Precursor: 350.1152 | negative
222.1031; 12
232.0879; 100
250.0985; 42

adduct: [M-H]-
formula: C19H17N3O4
rdbe: 13
smiles: c12ccccc1nc(O)c(-c1cccc(C)c1NC(=O)CCC(=O)O)n2
instrument: Bruker timsTOF Pro 2
collision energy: 40 eV
ccs: 185.4
